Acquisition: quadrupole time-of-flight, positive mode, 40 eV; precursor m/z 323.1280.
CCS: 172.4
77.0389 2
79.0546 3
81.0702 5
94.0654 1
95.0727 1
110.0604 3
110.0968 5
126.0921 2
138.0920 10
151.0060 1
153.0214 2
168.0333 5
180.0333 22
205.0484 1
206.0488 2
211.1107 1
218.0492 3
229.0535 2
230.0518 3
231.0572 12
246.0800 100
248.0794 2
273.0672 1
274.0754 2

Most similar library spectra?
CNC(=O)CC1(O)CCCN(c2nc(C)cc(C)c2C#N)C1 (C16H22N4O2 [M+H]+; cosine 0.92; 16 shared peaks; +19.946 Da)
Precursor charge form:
[M+H]+
Candidate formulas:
C15H19ClN4O2 (+3.3 ppm), C10H16F6N4O (-6.5 ppm), C11H23N4O3PS (-6.6 ppm); 59 CHNOPSFCl formulas within 10 ppm
Determine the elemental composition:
C15H19ClN4O2
Which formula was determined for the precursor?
C15H20ClN4O2+
double_bond_equivalents:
8
Structural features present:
amide; alcohol; nitrile; pyridine; piperidine; aryl chloride
Best-matching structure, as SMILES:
CNC(=O)CC1(O)CCCN(c2ncc(Cl)c(C)c2C#N)C1
